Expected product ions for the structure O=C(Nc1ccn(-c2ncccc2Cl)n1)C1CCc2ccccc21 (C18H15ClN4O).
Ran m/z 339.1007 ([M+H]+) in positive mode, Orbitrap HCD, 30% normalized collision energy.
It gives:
108.044  0.088
117.070  1.000
195.043  0.573
205.027  0.150
321.091  0.079
339.101  0.363
